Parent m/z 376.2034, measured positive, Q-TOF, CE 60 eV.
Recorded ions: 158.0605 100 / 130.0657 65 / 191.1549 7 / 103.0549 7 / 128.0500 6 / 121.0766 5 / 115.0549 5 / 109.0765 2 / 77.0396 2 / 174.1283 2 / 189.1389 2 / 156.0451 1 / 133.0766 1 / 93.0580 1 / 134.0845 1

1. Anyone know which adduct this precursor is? [M+H]+
2. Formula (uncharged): C23H25N3O2
3. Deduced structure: O=C(Cc1cc2ccccc2[nH]c1=O)Nc1cccc(N2CCCCCC2)c1
